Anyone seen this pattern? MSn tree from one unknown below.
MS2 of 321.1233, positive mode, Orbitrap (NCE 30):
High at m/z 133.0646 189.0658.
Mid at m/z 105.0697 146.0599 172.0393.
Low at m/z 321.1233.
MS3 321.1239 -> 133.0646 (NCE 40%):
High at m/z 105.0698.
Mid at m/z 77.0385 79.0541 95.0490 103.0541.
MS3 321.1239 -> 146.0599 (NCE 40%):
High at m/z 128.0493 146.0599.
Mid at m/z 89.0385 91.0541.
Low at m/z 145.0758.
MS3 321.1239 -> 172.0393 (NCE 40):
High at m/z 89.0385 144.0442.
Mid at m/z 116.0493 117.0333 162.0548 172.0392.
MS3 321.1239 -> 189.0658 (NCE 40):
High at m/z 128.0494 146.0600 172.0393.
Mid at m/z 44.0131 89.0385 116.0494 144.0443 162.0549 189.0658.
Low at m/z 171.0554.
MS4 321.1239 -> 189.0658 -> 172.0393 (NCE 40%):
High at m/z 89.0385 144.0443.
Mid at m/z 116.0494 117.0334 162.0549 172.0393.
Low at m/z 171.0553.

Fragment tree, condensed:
C19H17N2O3+ -(C10H8N2O2)-> C9H9O+
C19H17N2O3+ -(C10H9NO2)-> C9H8NO+
C19H17N2O3+ -(C9H11NO)-> C10H6NO2+
C19H17N2O3+ -(C9H8O)-> C10H9N2O2+ -(H3N)-> C10H6NO2+
1. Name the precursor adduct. [M+H]+
2. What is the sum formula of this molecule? C19H16N2O3
3. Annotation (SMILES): CC1Oc2ccccc2C1NC(=O)c1c[nH]c(=O)c2ccccc12
